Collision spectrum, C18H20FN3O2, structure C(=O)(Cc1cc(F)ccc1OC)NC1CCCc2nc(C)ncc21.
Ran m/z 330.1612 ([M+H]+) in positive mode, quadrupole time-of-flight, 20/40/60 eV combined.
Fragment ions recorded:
77.039 (8), 79.055 (12), 106.066 (13), 109.045 (5), 118.066 (3), 132.069 (3), 139.056 (11), 145.077 (20), 147.092 (100), 164.119 (4), 184.078 (3), 330.162 (61)
